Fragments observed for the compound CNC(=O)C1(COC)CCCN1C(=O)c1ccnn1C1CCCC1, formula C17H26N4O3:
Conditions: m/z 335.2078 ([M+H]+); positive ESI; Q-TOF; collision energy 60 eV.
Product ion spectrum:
30-100%: 95.0243, 114.0918
5-30%: 82.0653, 148.0510, 176.0827
0-5%: 85.0647, 98.0604, 100.0761, 110.0603
